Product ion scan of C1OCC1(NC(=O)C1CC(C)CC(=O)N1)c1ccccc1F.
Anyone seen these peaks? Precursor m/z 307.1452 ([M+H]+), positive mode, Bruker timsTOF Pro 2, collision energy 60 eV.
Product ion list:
> picco 69.0344: 9 (C4H5O+)
> picco 75.0237: 7
> picco 77.0390: 64 (C6H5+)
> picco 83.0293: 9
> picco 91.0543: 4
> picco 95.0296: 5 (C6H4F+)
> picco 97.0438: 5 (C6H6F+)
> picco 101.0388: 23 (C8H5+)
> picco 102.0463: 8 (C8H6+)
> picco 103.0546: 100 (C8H7+)
> picco 108.0373: 3 (C7H5F+)
> picco 109.0454: 89 (C7H6F+)
> picco 112.0763: 4 (C6H10NO+)
> picco 115.0539: 6 (C9H7+)
> picco 121.0451: 11 (C8H6F+)
> picco 123.0610: 20 (C8H8F+)
> picco 133.0452: 31 (C9H6F+)
> picco 135.0480: 27 (C8H6FN+)
> picco 148.0560: 8 (C9H7FN+)
> picco 150.0716: 5 (C9H9FN+)
